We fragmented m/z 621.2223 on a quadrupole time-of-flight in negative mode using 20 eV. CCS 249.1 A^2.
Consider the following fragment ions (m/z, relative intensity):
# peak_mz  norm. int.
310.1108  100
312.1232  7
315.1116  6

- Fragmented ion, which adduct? [2M-H]-
- What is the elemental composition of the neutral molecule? C18H17NO4
